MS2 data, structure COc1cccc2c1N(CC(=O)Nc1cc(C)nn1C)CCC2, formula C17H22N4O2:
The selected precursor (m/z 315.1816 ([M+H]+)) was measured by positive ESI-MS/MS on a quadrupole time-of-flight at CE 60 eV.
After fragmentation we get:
• productMz:91.0545 height:6 id:C7H7+
• productMz:132.0447 height:12 id:C8H6NO+
• productMz:133.0521 height:11 id:C6H5N4+
• productMz:144.0813 height:7 id:C10H10N+
• productMz:146.0604 height:8 id:C9H8NO+
• productMz:148.0760 height:11 id:C9H10NO+
• productMz:160.0761 height:100 id:C10H10NO+
• productMz:176.1073 height:12 id:C11H14NO+
CCS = 177.0
